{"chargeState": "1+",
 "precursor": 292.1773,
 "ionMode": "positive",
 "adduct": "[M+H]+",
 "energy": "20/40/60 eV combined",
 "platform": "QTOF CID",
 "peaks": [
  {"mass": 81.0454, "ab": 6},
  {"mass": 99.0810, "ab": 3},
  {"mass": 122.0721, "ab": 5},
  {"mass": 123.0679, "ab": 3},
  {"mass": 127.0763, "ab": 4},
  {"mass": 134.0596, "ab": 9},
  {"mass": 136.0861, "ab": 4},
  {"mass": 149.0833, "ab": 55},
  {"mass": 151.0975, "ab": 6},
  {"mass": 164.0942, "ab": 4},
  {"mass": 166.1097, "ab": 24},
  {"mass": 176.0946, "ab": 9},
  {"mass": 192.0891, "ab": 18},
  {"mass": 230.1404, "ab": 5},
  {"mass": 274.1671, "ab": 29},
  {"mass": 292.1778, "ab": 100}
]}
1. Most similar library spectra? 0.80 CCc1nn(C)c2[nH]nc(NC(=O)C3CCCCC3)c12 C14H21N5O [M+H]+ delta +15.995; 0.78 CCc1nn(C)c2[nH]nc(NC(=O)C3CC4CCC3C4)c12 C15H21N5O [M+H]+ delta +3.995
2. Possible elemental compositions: C14H21N5O2 (+1.7 ppm), C11H22FN5O3 (-2.2 ppm), C12H26N3O3P (-4.0 ppm); 9 CHNOPSFCl formulas within 10 ppm
3. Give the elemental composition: C14H21N5O2
4. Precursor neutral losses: H2O (water) to 274.1671
5. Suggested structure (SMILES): CCc1nn(C)c2[nH]nc(NC(=O)C3CCCOC3C)c12
